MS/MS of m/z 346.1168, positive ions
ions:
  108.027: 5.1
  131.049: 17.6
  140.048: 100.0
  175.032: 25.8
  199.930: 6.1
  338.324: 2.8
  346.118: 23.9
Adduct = [M+Na]+
Candidate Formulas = C12H22ClF4NO2 (+0.2 ppm), C18H17N3O3 (+1.8 ppm), C10H21N5O5S (+3.8 ppm), C13H18ClN7O (+4.5 ppm), C18H17F4N (-6.6 ppm); 42 CHNOPSFCl formulas within 10 ppm
Formula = C18H17N3O3
Smiles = Cc1oc(-c2ccco2)nc1CN1c2ccccc2CC1C(N)=O
Name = (2S)-1-{[2-(furan-2-yl)-5-methyl-1,3-oxazol-4-yl]methyl}-2,3-dihydro-1H-indole-2-carboxamide
Instrument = Bruker timsTOF Pro 2
Collision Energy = 40 eV
Ccs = 241.8
